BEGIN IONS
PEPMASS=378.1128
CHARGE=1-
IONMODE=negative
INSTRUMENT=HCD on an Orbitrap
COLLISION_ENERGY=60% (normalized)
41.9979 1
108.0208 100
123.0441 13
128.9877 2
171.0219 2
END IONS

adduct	[M-H]-
candidate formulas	C17H21N3O5S (-0.3 ppm), C20H26ClNS2 (+1.5 ppm), C25H17NO3 (-2.0 ppm), C14H19F2N3O7 (+2.6 ppm); 62 CHNOPSFCl formulas within 5 ppm
formula	C17H21N3O5S
smiles	COc1ccccc1OCCNS(=O)(=O)c1cc2n(c1)CCCNC2=O
